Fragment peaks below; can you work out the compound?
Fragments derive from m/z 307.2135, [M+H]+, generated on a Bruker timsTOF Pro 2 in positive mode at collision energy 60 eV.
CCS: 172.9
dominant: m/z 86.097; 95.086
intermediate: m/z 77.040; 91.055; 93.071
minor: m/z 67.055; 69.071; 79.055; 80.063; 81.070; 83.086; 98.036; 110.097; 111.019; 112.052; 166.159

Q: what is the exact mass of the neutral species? 306.2056. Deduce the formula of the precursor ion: C16H27N4O2+. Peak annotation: 95.086 C7H11+; 93.071 C7H9+; 91.055 C7H7+; 86.097 C5H12N+; 77.040 C6H5+. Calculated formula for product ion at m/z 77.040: C6H5+. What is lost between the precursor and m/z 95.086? C9H16N4O2. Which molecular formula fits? C16H26N4O2. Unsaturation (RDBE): 6. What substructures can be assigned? amide, tertiary amine, piperidine. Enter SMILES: Cc1nc(C(=O)NCC2(N3CCCCC3)CCCCC2)no1.
